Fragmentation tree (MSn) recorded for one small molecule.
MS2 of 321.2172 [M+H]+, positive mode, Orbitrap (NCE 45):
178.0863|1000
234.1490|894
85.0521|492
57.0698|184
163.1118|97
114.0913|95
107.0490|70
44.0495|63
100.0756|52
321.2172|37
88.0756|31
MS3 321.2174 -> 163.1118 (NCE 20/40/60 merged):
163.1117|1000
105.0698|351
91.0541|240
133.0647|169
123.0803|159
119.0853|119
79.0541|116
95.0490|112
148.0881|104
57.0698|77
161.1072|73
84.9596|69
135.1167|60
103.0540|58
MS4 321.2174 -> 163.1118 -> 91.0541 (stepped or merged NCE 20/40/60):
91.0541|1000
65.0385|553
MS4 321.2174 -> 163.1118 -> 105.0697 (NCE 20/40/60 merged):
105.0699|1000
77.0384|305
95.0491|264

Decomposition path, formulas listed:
C18H29N2O3+ -(C7H14N2O2)-> C11H15O+ -(C4H8O)-> C7H7+
C18H29N2O3+ -(C7H14N2O2)-> C11H15O+ -(C3H6O)-> C8H9+
Formula	C18H28N2O3
Smiles	CC(C)(C)c1ccc(OCC(=O)NCCN2CCOCC2)cc1
Name	2-(4-tert-butylphenoxy)-N-[2-(4-morpholinyl)ethyl]acetamide
